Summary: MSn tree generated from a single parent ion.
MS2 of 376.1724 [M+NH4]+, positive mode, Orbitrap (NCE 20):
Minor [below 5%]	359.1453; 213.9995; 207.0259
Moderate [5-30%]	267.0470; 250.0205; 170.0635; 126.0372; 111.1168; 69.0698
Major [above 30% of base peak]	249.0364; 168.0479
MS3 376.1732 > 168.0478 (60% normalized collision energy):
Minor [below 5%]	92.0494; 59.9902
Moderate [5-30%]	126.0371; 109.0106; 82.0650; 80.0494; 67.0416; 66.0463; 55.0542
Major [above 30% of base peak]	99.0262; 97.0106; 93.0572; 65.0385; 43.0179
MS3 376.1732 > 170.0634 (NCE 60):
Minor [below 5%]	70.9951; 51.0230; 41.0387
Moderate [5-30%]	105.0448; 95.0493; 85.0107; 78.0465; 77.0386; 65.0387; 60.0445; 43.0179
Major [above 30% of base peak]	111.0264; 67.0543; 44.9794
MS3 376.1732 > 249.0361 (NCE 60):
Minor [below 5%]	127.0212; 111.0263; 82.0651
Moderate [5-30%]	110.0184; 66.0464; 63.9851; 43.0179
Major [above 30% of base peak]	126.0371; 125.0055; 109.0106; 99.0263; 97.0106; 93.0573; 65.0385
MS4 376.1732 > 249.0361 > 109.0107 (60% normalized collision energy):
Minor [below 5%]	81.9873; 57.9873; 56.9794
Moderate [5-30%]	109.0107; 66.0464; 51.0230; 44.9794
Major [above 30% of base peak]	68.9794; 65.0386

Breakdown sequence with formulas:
C16H30N3O3S2+ -(C8H20N2O2S)-> C8H10NOS+
C16H30N3O3S2+ -(C8H18N2O2S)-> C8H12NOS+
C16H30N3O3S2+ -(C8H17N)-> C8H13N2O3S2+ -(C2H8N2O3S)-> C6H5S+
{"formula": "C16H26N2O3S2", "smiles": "CC(=O)NCCc1ccc(S(=O)(=O)NC2CCCCCCC2)s1"}
